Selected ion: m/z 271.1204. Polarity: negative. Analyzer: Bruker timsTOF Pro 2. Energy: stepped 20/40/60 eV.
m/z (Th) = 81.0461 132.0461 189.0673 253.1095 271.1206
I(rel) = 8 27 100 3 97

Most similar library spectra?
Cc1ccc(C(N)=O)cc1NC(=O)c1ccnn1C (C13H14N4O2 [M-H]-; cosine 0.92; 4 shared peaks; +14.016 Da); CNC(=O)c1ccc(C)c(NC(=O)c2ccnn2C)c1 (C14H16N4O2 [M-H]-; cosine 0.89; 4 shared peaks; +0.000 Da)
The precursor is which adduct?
[M-H]-
Suggest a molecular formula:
C14H16N4O2
Annotated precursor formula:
C14H15N4O2-
Deduced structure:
CNC(=O)c1ccc(C)c(NC(=O)c2cncn2C)c1
